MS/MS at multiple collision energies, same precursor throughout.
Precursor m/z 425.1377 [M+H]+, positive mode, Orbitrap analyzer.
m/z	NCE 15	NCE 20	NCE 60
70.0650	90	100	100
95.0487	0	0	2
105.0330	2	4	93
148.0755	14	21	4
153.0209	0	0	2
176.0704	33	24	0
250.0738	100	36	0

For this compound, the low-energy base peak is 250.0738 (C12H13ClN3O+) and the high-energy base peak is 70.0650 (C4H8N+).
Elemental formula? C22H21ClN4O3
What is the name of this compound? N-(1-{2-[3-(3-CHLOROPHENYL)-1,2,4-OXADIAZOL-5-YL]PYRROLIDIN-1-YL}-1-OXOPROPAN-2-YL)BENZAMIDE
Give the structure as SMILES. CC(NC(=O)c1ccccc1)C(=O)N1CCCC1c1nc(-c2cccc(Cl)c2)no1
